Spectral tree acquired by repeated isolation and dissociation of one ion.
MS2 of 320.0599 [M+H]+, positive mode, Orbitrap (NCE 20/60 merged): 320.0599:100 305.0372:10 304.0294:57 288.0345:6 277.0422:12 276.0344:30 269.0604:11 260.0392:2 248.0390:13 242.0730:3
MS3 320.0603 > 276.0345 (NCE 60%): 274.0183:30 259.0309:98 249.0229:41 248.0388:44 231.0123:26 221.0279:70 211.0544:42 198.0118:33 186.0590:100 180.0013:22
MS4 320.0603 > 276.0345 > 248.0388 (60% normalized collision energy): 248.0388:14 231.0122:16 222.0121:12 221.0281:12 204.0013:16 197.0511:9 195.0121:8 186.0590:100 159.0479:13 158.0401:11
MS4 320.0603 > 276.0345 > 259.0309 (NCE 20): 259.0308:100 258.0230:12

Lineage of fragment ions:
C15H12ClFN3O2+ -(C2H4O)-> C13H8ClFN3O+ -(CO)-> C12H8ClFN3+
C15H12ClFN3O2+ -(C2H4O)-> C13H8ClFN3O+ -(HO)-> C13H7ClFN3+
Chemical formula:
C15H11ClFN3O2
Connectivity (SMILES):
COc1cc2ncnc(Nc3ccc(F)c(Cl)c3)c2cc1O
